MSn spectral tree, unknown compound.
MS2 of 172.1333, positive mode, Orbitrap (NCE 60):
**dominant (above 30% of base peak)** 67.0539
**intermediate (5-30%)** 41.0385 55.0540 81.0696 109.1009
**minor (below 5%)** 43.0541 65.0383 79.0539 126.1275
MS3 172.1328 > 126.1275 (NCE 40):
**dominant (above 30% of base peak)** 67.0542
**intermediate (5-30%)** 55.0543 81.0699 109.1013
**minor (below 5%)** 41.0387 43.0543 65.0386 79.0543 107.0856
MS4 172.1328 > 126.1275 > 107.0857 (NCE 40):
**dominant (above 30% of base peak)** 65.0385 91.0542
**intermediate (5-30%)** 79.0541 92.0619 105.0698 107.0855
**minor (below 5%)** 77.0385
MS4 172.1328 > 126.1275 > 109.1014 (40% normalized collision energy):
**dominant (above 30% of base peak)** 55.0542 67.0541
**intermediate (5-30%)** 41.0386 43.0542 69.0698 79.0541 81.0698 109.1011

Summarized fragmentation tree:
C9H18NO2+ -(CH2O2)-> C8H16N+ -(H5N)-> C8H11+
C9H18NO2+ -(CH2O2)-> C8H16N+ -(H3N)-> C8H13+
{"adduct": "[M+H]+", "formula": "C9H17NO2", "smiles": "NC(C(=O)O)C1CCCC(C)C1", "name": "2-amino-2-(3-methylcyclohexyl)acetic Acid"}
